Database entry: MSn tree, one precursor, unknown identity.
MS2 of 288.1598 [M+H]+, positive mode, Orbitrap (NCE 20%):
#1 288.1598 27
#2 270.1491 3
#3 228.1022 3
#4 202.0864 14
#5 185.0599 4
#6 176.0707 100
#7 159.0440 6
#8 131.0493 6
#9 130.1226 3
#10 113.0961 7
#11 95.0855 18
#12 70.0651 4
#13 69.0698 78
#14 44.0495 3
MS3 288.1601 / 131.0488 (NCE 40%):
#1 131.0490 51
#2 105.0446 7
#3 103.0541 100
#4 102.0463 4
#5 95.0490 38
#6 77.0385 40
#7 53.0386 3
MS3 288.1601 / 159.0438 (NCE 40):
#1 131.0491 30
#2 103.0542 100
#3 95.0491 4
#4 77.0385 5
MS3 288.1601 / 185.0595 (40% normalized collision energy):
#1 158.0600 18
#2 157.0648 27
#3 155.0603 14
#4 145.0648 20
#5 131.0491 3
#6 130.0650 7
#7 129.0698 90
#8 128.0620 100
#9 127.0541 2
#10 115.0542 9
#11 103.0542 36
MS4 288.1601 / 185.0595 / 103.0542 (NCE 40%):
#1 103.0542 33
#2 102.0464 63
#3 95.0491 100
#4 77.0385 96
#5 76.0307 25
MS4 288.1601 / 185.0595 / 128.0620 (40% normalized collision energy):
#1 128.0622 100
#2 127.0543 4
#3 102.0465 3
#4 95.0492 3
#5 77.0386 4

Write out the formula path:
C17H22NO3+, minus C8H15NO2 gives C9H7O+
C17H22NO3+, minus C7H15NO gives C10H7O2+
C17H22NO3+, minus C5H13NO gives C12H9O2+, minus C4H2O2 gives C8H7+
{"formula": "C17H21NO3", "smiles": "CC1CC(NC(=O)Cc2coc3ccccc23)CC(C)O1"}
